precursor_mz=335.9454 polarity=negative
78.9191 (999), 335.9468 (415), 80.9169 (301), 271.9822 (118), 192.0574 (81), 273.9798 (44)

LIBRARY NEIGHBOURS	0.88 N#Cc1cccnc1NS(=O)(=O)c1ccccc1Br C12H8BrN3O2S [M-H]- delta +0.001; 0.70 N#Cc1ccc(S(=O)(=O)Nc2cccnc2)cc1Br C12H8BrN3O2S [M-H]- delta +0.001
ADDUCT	[M-H]-
FORMULA	C12H8BrN3O2S
FRAGMENTS	78.9191 Br-
DIAGNOSTIC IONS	78.9191 = bromide
SMILES	N#Cc1ccnc(NS(=O)(=O)c2ccccc2Br)c1
INSTRUMENT	Bruker timsTOF Pro 2
COLLISION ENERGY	20 eV
CCS	159.8
